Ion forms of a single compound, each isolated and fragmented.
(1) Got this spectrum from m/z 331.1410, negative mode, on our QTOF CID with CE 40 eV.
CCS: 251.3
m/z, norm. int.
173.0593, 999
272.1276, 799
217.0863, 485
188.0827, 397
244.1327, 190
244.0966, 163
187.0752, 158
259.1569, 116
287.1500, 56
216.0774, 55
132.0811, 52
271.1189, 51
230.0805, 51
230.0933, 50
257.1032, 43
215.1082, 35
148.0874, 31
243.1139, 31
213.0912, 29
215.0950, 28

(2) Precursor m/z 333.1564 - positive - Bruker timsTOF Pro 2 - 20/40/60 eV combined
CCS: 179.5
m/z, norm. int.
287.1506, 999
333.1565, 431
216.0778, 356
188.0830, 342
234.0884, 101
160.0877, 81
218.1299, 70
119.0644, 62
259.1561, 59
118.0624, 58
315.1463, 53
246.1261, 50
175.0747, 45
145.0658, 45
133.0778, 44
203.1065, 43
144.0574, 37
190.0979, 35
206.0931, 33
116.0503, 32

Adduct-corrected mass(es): 332.1483 from 331.1410 as [M-H]-, 332.1491 from 333.1564 as [M+H]+.
What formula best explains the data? C16H20N4O4
Which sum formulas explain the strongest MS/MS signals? from the [M-H]- precursor, 287.1500 C15H19N4O2-, 271.1189 C14H15N4O2-, 259.1569 C14H19N4O-, 216.0774 C11H10N3O2-, 188.0827 C10H10N3O-
Write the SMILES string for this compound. CCC(C(=O)O)N(C)C(=O)c1cc(C2CC2)nc2c1c(=O)[nH]n2C
State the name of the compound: 2-(1-{6-cyclopropyl-1-methyl-3-oxo-1H,2H,3H-pyrazolo[3,4-b]pyridin-4-yl}-N-methylformamido)butanoic acid
